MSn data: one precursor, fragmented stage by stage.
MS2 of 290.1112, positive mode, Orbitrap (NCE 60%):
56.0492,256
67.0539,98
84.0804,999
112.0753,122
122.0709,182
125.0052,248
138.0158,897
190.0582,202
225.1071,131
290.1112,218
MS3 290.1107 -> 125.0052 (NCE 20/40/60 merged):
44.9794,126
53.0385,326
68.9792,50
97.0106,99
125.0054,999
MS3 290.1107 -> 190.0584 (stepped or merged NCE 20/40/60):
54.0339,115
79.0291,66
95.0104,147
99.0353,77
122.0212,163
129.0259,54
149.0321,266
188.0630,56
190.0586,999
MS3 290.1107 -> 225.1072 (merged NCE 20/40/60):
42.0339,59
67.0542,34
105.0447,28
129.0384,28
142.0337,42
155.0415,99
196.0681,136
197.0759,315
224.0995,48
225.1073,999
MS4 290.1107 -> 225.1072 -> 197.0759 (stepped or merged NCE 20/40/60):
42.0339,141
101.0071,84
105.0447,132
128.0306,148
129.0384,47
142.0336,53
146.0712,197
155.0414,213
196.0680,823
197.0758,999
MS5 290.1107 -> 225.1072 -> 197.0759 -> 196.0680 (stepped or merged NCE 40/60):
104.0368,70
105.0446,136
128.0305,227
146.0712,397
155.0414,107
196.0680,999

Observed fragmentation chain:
C12H15F3N3O2+ -(C5H8O2)-> C7H7F3N3+
C12H15F3N3O2+ -(CH2FO2)-> C11H13F2N3+ -(C2H4)-> C9H9F2N3+ -(H)-> C9H8F2N3+
Which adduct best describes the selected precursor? [M+H]+. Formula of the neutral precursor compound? C12H14F3N3O2. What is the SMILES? Cc1nc(N2CCCC(C(=O)O)C2)cc(C(F)(F)F)n1.
